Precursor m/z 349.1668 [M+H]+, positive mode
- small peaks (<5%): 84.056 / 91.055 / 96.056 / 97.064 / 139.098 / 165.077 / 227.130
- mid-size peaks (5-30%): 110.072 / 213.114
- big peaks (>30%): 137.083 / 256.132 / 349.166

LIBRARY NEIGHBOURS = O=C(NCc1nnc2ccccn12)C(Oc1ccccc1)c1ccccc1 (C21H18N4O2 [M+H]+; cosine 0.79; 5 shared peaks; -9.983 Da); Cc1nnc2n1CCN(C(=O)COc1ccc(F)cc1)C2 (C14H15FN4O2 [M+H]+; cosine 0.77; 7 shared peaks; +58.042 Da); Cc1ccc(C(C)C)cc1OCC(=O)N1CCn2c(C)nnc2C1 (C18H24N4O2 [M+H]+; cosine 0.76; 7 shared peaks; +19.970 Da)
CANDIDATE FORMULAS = C15H23F3N4S (-0.1 ppm), C20H20N4O2 (+2.6 ppm), C15H26FN2O4P (-5.5 ppm), C17H30ClO3P (-7.4 ppm); 60 CHNOPSFCl formulas within 10 ppm
FORMULA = C20H20N4O2
RDBE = 13
GROUPS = amide, benzene ring
SMILES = Cc1nnc2n1CCN(C(=O)C(Oc1ccccc1)c1ccccc1)C2
INSTRUMENT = Bruker timsTOF Pro 2
COLLISION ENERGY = 20/40/60 eV combined
CCS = 178.0
